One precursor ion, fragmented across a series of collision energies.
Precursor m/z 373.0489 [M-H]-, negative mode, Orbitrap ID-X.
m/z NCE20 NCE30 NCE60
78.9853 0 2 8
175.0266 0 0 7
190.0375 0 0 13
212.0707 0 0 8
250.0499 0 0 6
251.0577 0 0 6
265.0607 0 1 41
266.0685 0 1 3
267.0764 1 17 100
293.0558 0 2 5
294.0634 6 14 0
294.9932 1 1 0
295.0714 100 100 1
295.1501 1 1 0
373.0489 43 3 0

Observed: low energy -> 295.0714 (C16H11N2O4-) base peak; high energy -> 267.0764 (C15H11N2O3-) base peak.
1. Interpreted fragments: 295.0714 C16H11N2O4-; 294.0634 C16H10N2O4-; 267.0764 C15H11N2O3-; 265.0607 C15H9N2O3-
2. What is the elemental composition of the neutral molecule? C17H14N2O6S
3. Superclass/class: 1-benzopyrans
4. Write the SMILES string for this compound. CS(=O)(=O)Nc1cc2occ(NC=O)c(=O)c2cc1Oc1ccccc1
5. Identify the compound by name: Iguratimod
